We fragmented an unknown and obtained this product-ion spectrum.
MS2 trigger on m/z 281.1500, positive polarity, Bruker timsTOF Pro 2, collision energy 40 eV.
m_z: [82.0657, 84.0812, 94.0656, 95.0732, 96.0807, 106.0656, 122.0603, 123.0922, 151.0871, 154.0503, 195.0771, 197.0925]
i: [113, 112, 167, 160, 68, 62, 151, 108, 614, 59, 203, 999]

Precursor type [M+H]+; M(neutral) = 281.1500 - 1.0073 = 280.1427 Da.
Exam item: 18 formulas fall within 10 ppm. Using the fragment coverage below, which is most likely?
C14H20N2O4 +1.5 ppm, 100%
C12H22F2N2OS +2.3 ppm, 71%
C9H21ClN6O2 +4.5 ppm, 61%
C8H21N6O3P +5.2 ppm, 69%
C14H20N2O4 is favoured by the fragmentation data (+1.5 ppm; RDBE 6).
Fragment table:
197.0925 C9H13N2O3+, loss of C5H8O
195.0771 C9H11N2O3+, loss of C5H10O
151.0871 C8H11N2O+, loss of C6H10O3
95.0732 C6H9N+, loss of C8H12NO4
94.0656 C6H8N+, loss of C8H13NO4
Structural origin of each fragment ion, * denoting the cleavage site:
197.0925 *N1CCC(c2cc(C(=O)O)on2)CC1
195.0771 *N1CCC(c2cc(C(=O)O)on2)CC1
151.0871 *c1cc(C2CCN(*)CC2)no1
Verdict: CCCCC(=O)N1CCC(c2cc(C(=O)O)on2)CC1 (formula C14H20N2O4).
